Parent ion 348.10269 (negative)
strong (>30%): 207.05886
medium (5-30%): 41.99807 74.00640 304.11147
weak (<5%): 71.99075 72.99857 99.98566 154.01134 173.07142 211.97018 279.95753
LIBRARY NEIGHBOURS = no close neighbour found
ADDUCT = [M-H]-
FORMULA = C16H19N3O4S
CLASS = Lactams / Beta lactams
NP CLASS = Amino acids and Peptides; β-lactams
GROUPS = carboxylic acid, amide, lactam, primary amine, thioether, benzene ring
NAME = Ampicillin
SMILES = CC1(C)SC2C(NC(=O)C(N)c3ccccc3)C(=O)N2C1C(=O)O
REPORTED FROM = Streptomyces niveus, Streptomyces koyangensis, Streptomyces hygroscopicus, among others
INSTRUMENT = Orbitrap ID-X
COLLISION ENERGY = stepped or merged NCE 15/20/60
